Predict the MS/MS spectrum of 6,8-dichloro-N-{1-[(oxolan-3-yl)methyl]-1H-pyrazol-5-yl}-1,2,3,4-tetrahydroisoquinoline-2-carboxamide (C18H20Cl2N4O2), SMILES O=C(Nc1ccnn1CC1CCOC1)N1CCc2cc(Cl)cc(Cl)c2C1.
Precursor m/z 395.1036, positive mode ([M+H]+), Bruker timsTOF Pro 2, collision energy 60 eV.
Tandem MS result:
- High (30-100%): 110.0356 [C4H4N3O+], 122.0360, 193.0297, 194.0934
- Mid (5-30%): 115.0548 [C9H7+], 149.0162 [C9H6Cl+], 150.0237 [C9H7Cl+], 175.0187, 184.9927 [C9H7Cl2+], 192.0216 [C10H7ClNO+], 202.0195 [C9H10Cl2N+], 209.9877 [C10H6Cl2N+]
- Low (0-5%): 158.0608 [C10H8NO+], 164.0824 [C8H10N3O+], 166.0187, 227.9986 [C10H8Cl2NO+]
